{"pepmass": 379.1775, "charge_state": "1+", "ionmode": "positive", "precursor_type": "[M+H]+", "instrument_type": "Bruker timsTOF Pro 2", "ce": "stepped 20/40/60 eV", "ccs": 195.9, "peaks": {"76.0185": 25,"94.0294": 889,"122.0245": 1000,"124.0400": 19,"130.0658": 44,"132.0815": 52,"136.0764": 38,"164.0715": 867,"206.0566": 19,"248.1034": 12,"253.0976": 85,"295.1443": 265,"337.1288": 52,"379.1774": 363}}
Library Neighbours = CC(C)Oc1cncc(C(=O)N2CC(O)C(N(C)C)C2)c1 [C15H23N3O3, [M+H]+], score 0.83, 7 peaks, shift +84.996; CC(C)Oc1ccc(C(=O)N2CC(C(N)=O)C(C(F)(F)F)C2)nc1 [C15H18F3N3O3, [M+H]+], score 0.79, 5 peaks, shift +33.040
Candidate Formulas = C15H28Cl2N6O (+0.2 ppm), C21H22N4O3 (+2.7 ppm), C20H26O7 (+6.3 ppm), C14H19FN10O2 (+6.8 ppm), C20H27ClF4 (-9.3 ppm); 85 CHNOPSFCl formulas within 10 ppm
Formula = C21H22N4O3
Fragments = 295.1443 C18H19N2O2+; 253.0976 C15H13N2O2+; 164.0715 C9H10NO2+; 122.0245 C6H4NO2+; 94.0294 C5H4NO+
Rdbe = 13
Smiles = Cc1nnc(C2Cc3ccccc3CN2C(=O)c2cncc(OC(C)C)c2)o1
